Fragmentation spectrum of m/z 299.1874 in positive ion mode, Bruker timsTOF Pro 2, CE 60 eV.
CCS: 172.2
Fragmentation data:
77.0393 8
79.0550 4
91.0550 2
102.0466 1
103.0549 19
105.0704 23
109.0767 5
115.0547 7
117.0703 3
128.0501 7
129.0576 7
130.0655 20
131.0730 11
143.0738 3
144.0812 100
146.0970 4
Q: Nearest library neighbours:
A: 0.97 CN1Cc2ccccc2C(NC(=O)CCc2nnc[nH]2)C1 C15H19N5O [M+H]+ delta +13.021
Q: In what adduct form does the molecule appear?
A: [M+H]+
Q: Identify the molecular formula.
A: C17H22N4O
Q: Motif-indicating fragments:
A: 77.0393 = phenyl
Q: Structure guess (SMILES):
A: Cc1n[nH]c(C)c1CC(=O)NC1CN(C)Cc2ccccc21
Q: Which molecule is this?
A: 2-(3,5-dimethyl-1H-pyrazol-4-yl)-N-(2-methyl-1,2,3,4-tetrahydroisoquinolin-4-yl)acetamide
